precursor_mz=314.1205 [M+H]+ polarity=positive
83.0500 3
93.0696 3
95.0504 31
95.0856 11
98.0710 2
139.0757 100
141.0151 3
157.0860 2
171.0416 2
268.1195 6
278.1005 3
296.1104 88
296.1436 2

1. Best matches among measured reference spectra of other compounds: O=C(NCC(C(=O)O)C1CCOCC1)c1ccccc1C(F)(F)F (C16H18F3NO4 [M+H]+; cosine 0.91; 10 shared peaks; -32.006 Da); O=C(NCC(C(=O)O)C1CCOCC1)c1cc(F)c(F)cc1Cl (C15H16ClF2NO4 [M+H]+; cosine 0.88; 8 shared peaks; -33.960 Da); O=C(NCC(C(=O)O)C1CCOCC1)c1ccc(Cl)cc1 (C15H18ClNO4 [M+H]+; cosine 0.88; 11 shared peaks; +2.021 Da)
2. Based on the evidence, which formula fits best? C15H17F2NO4
3. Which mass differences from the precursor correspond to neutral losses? H2O (water) to 296.1104; H4O2 (two waters) to 278.1005
4. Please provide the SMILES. O=C(NCC(C(=O)O)C1CCOCC1)c1cc(F)cc(F)c1
5. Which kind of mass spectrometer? Bruker timsTOF Pro 2
6. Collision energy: 20 eV
7. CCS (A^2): 240.1
